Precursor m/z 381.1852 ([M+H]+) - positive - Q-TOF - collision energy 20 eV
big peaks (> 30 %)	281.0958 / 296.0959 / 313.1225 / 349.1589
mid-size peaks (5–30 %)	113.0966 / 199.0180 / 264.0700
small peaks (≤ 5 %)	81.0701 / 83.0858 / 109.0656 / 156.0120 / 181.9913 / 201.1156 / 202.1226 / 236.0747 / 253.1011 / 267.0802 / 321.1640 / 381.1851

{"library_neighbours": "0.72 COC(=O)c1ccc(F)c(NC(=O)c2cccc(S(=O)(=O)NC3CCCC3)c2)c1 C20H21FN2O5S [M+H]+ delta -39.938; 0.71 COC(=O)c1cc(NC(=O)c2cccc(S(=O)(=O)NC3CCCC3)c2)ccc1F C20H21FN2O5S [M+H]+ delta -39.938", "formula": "C19H28N2O4S", "smiles": "COC1(C(=O)Nc2ccc(S(=O)(=O)NC3CCCC3)cc2)CCCCC1"}
